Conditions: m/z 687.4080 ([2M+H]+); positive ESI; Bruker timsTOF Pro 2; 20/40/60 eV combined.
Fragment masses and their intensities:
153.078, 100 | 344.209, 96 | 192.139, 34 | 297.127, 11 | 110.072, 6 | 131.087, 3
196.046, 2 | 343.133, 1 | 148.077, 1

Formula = C18H25N5O2
Smiles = CCn1cnnc1CNC(=O)N1CCOC(CCc2ccccc2)C1
